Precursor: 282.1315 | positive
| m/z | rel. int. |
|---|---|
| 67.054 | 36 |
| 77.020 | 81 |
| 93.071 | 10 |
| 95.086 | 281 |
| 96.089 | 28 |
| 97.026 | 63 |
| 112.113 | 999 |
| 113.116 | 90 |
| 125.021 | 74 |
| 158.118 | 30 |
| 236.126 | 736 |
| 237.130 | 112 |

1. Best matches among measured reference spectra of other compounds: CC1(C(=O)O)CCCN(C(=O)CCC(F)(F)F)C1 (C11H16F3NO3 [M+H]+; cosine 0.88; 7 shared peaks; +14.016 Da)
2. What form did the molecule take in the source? [M+H]+
3. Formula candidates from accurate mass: C12H18F3NO3 (+1.2 ppm), C15H20FNOS (-2.6 ppm), C8H20N5O4P (-3.8 ppm), C10H18ClF2N5 (+8.3 ppm), C12H24ClNO2S (+9.2 ppm); 18 CHNOPSFCl formulas within 10 ppm
4. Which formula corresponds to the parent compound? C12H18F3NO3
5. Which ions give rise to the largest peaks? 236.126 C11H17F3NO+, 158.118 C8H16NO2+, 125.021 C4H4F3O+, 112.113 C7H14N+, 97.026 C3H4F3+, 95.086 C7H11+, 77.020 C3H3F2+, 67.054 C5H7+
6. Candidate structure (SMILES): CC1CCC(NC(=O)CCC(F)(F)F)(C(=O)O)CC1
7. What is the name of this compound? 4-methyl-1-(4,4,4-trifluorobutanamido)cyclohexane-1-carboxylic acid
8. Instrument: Bruker timsTOF Pro 2
9. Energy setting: 20/40/60 eV combined
10. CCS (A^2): 156.2
